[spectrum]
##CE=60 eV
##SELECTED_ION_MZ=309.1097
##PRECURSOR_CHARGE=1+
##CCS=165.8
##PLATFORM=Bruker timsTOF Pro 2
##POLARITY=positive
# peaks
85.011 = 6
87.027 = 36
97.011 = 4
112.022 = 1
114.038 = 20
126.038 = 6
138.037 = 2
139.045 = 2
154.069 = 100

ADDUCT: [M+H]+
FORMULA: C15H20N2OS2
GROUPS: amide; thiophene; thiazole
SMILES: Cc1nc(C(C)(C)NC(=O)CCc2ccsc2)sc1C
